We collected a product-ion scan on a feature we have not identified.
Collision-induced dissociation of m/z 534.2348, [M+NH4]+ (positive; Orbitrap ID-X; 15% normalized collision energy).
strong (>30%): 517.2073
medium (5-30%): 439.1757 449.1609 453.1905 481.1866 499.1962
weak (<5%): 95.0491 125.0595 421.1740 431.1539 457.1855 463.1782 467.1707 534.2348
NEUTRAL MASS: 516.1995
PRECURSOR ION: C27H36NO10+
NEUTRAL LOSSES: H3N (ammonia from the adduct) to 517.2073
FORMULA: C27H32O10
SMILES: COC(=O)C(O)C1C2(C)CC3(O)C(C(=O)C2O)C24OC25CC(=O)OC(c2ccoc2)C5(C)CCC4C13C
